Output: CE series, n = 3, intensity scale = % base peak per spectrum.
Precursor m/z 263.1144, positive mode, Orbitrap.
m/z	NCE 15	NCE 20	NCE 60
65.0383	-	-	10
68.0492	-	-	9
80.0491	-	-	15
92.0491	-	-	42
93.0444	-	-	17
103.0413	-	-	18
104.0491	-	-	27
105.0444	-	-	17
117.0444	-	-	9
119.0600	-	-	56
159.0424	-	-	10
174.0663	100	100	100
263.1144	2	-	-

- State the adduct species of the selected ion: [M+H]+
- Major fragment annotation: 174.0663 C9H8N3O+, 159.0424 C8H5N3O+, 93.0444 C5H5N2+
- Candidate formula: C12H14N4O3
- What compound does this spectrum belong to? (2R)-2-{[1-methyl-5-(1H-pyrrol-1-yl)-1H-pyrazol-4-yl]formamido}propanoic acid
- Please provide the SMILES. CC(NC(=O)c1cnn(C)c1-n1cccc1)C(=O)O
